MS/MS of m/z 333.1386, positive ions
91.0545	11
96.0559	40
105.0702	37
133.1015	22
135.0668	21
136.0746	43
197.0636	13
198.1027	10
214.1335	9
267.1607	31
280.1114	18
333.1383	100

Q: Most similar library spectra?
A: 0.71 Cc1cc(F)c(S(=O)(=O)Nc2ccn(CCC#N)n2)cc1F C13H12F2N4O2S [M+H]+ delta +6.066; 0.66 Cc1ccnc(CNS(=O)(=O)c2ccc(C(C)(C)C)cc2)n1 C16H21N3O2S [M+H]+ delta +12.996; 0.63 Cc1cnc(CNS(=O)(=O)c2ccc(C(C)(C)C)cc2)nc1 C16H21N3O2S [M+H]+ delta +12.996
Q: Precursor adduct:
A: [M+H]+
Q: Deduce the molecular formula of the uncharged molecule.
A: C16H20N4O2S
Q: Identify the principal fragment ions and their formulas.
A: 280.1114 C13H18N3O2S+; 135.0668 C6H7N4+; 133.1015 C10H13+; 105.0702 C8H9+; 96.0559 C4H6N3+
Q: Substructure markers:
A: 91.0545 = benzyl/tropylium
Q: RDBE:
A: 9
Q: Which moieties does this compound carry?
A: nitrile, sulfonamide, benzene ring, pyrazole
Q: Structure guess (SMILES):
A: CCc1ccc(S(=O)(=O)Nc2ccn(CCC#N)n2)cc1CC
Q: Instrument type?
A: Bruker timsTOF Pro 2
Q: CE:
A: stepped 20/40/60 eV
Q: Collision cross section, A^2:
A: 182.9
